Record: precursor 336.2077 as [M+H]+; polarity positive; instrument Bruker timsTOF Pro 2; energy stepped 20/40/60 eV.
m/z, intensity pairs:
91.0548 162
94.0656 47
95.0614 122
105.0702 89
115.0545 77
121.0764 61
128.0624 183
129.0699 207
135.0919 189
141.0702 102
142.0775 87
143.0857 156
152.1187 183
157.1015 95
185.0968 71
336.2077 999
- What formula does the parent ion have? C21H26N3O+
- What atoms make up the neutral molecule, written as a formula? C21H25N3O
- Candidate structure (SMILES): Cn1cc(CC2CN(C(=O)C3C4CCC3(c3ccccc3)C4)C2)cn1
